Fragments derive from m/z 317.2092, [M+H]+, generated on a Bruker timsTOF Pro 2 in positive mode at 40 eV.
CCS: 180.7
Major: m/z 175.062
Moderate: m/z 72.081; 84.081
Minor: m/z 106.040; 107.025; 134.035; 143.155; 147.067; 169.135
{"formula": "C16H24N6O", "smiles": "CCN(C)CC1CCN(C(=O)Nc2ccc3nc(C)nn3c2)C1"}
